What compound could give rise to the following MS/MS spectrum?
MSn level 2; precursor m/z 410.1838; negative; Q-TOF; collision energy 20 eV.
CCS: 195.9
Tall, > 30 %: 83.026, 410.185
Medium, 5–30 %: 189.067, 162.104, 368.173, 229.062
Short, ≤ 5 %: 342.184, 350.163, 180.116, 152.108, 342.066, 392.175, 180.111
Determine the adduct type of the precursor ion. [M-H]-
Monoisotopic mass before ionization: 411.1907
How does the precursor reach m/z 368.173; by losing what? C2H2O
What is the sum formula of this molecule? C21H25N5O4
Degrees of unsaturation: 12
Report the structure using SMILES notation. n1c(C2(NC(=O)Cn3c(=O)n(CC)c(=O)c4ccccc43)CCCCC2)noc1C
